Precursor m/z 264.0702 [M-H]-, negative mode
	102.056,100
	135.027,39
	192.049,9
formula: C13H15NO3S
name: 3-[1-(2,3-dihydro-1-benzothiophen-3-yl)-N-methylformamido]propanoic acid
smiles: CN(CCC(=O)O)C(=O)C1CSc2ccccc21
instrument: Bruker timsTOF Pro 2
collision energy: 20 eV
ccs: 173.7
